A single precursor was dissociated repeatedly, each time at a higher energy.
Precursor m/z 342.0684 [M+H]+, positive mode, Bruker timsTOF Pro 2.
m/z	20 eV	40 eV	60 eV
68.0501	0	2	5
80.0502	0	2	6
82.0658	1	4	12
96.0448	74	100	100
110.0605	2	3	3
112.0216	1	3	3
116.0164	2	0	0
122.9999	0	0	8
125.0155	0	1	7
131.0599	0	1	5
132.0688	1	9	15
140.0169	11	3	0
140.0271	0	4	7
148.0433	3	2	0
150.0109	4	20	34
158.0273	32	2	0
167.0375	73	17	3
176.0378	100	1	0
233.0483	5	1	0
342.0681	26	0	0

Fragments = 167.0375 C8H8ClN2+; 132.0688 C8H8N2+; 82.0658 C5H8N+
Formula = C14H16ClN3O3S
Smiles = Cc1ccc(Cl)cc1-c1noc(CC2CNCCS2(=O)=O)n1
